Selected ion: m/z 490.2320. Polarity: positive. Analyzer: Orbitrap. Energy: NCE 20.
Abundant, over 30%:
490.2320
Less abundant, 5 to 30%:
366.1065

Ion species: [M+H]+
Theoretical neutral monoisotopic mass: 489.2239
Fragment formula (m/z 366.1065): C17H15F3N3O3+
State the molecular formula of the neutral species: C26H30F3N3O3
Sum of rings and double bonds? 12
What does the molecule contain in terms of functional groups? carboxylic acid, aniline nitrogen, benzene ring, imidazole, trifluoromethyl
What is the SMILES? CC1CC(n2c(Nc3ccc(OC(F)(F)F)cc3)nc3cc(CCC(=O)O)ccc32)CC(C)(C)C1
